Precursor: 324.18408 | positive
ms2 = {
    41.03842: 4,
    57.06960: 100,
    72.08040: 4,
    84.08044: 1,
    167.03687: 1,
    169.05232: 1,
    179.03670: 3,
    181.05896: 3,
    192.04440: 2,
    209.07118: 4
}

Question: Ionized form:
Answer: [M+H]+
Question: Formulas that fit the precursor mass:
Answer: C12H23F2N5O3 (-0.3 ppm), C17H26ClN3O (+1.1 ppm), C16H26N3O2P (+1.7 ppm), C14H27ClFN3O2 (-2.4 ppm); 11 CHNOPSFCl formulas within 5 ppm
Question: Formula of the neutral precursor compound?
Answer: C17H26ClN3O
Question: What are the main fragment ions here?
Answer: 179.03670 C9H8ClN2+, 72.08040 C4H10N+, 57.06960 C4H9+, 41.03842 C3H5+
Question: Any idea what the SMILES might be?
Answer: CCN1CCN(c2c(Cl)cccc2NC(=O)C(C)(C)C)CC1
Question: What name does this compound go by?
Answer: N-[3-chloro-2-(4-ethylpiperazin-1-yl)phenyl]-2,2-dimethylpropanamide
Question: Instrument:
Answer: Orbitrap ID-X
Question: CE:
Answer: NCE 60
